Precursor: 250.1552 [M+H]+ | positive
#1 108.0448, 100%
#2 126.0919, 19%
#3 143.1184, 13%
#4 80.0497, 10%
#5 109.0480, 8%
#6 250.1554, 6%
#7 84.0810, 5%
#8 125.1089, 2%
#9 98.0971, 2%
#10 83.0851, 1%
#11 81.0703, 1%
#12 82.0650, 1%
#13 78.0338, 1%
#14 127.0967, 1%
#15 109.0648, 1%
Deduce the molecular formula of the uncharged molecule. C13H19N3O2
Do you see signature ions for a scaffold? 84.0810 = tetrahydropyridinium (piperidine type)
Give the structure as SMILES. Cc1cc[nH]c1C(=O)NC1CCC(=O)NC1(C)C
Which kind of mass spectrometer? Bruker timsTOF Pro 2
Energy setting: 20/40/60 eV combined
CCS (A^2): 158.3
